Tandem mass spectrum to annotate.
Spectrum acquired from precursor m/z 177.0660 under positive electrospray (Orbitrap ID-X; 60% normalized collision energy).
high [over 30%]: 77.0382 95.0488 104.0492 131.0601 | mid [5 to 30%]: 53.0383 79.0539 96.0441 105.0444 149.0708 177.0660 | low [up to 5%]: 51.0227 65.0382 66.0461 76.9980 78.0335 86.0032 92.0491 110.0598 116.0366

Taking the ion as [M+H]+, the neutral mass is 177.0660 - 1.0073 = 176.0587 Da.
Result: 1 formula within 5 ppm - C9H8N2O2, +0.8 ppm, RDBE 7.
Assigned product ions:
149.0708 C8H9N2O+, loss of carbon monoxide (CO)
131.0601 C8H7N2+, loss of formic acid (or H2O + CO) (CH2O2)
Our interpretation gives 7-methylimidazo[1,2-a]pyridine-2-carboxylic acid (C9H8N2O2): Cc1ccn2cc(C(=O)O)nc2c1
